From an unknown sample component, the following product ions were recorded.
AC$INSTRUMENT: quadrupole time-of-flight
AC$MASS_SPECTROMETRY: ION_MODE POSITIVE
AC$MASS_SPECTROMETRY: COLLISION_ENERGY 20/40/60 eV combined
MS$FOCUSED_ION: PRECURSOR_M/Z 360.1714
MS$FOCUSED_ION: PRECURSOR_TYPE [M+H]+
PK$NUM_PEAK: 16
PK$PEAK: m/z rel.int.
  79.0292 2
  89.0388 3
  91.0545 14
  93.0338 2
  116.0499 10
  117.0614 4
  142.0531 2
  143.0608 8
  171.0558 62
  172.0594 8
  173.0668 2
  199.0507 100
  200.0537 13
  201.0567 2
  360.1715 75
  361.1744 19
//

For [M+H]+ the neutral molecule weighs 360.1714 - 1.0073 = 359.1641.
Q: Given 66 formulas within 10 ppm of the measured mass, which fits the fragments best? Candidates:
C9H20F3N9O3 0.0 ppm, 74%
C19H22FN3O3 -1.1 ppm, 81%
C22H21N3O2 +2.1 ppm, 81%
Candidate C22H21N3O2 preferred (+2.1 ppm, RDBE 14); candidates such as C19H22FN3O3 achieve the same coverage only with more heteroatom kinds.
Assigned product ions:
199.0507 C11H7N2O2+, loss of C11H15N
171.0558 C10H7N2O+, loss of C12H15NO
143.0608 C9H7N2+, loss of C13H15NO2
116.0499 C8H6N+, loss of C14H16N2O2
91.0545 C7H7+, loss of C15H15N3O2; benzyl/tropylium
Structural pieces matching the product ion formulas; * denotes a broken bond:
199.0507 *C(=O)c1cccc(Oc2cnccn2)c1
171.0558 *c1cccc(Oc2cnccn2)c1
91.0545 *Cc1ccccc1
Formula C22H21N3O2 - structure O=C(c1cccc(Oc2cnccn2)c1)N1CCCC1Cc1ccccc1.
Isomeric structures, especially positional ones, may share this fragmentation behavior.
